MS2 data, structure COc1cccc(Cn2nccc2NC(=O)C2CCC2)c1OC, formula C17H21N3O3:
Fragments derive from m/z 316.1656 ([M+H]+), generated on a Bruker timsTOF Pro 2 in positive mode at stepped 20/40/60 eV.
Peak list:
{77.0388, 3};
{91.0547, 26};
{121.0652, 3};
{123.0814, 2};
{135.0448, 33};
{136.0526, 100};
{151.0761, 69};
{234.1242, 4};
{316.1658, 4}
Collision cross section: 177.6
